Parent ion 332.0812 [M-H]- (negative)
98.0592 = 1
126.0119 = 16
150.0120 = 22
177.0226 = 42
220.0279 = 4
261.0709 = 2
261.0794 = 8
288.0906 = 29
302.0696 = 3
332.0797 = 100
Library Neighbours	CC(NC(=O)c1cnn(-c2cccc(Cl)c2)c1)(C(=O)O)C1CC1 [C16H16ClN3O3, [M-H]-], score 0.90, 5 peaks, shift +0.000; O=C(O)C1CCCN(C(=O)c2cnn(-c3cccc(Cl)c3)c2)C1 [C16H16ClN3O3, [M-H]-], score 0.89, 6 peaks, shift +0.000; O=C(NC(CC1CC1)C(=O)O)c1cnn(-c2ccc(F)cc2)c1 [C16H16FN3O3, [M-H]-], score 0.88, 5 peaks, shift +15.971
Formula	C16H16ClN3O3
Fragments	302.0696 C15H13ClN3O2-, 288.0906 C15H15ClN3O-, 220.0279 C10H7ClN3O-, 177.0226 C9H6ClN2-
Groups	carboxylic acid; amide; benzene ring; pyrrolidine; pyrazole; aryl chloride
Smiles	CC1(C(=O)O)CCN(C(=O)c2cnn(-c3ccc(Cl)cc3)c2)C1
Instrument	Bruker timsTOF Pro 2
Collision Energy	stepped 20/40/60 eV
Ccs	185.9
